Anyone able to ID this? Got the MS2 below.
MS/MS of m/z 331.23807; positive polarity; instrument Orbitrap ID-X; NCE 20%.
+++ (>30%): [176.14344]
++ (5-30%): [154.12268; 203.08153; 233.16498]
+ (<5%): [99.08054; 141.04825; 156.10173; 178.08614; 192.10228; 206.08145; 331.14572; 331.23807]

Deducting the [M+H]+ adduct from the precursor gives 331.23807 - 1.0073 = 330.2308 Da.
Exam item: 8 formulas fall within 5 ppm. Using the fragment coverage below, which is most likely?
C20H30N2O2 +0.2 ppm, 97%
C10H28F2N8O2 +1.4 ppm, 69%
C13H30N8S -1.9 ppm, 70%
C15H31ClN6 +2.8 ppm, 16%
C13H27FN8O +4.9 ppm, 86%
A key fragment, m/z 156.10173, matches C8H14NO2+ derived from C20H30N2O2 and has no counterpart in C13H27FN8O.
C20H30N2O2 was retained as the molecular formula: +0.2 ppm, RDBE 7, best fragment agreement.
Going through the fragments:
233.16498 C14H21N2O+, loss of C6H10O
192.10228 C11H14NO2+, loss of C9H17N
176.14344 C12H18N+, loss of C8H13NO2
156.10173 C8H14NO2+, loss of C12H17N
The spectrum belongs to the C20H30N2O2 compound CC(C)(C)CC(=O)NCC(=O)N1CCCC1CCc1ccccc1.
